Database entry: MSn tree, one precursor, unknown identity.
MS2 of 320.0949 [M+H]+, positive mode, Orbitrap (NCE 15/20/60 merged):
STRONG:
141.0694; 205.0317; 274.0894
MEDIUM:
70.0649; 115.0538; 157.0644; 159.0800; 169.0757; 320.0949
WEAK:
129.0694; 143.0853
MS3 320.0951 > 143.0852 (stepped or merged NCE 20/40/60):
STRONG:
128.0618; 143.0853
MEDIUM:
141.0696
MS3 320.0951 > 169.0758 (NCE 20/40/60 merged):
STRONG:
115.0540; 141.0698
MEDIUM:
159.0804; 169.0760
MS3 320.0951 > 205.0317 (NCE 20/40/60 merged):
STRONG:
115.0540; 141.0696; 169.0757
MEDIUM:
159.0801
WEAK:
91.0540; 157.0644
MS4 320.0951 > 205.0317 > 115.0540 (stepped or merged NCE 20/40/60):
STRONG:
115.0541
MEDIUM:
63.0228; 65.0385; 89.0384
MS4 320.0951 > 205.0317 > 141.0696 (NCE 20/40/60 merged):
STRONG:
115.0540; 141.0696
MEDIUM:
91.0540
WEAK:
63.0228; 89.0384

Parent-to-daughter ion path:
C16H18NO4S+ -(C5H7NO4S)-> C11H11+
C16H18NO4S+ -(C5H9NO2)-> C11H9O2S+ -(O2S)-> C11H9+
Neutral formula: C16H17NO4S
Translate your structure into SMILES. Cc1ccc(S(=O)(=O)N2CCCC2C(=O)O)c2ccccc12
State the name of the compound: 1-[(4-methyl-1-naphthyl)sulfonyl]proline
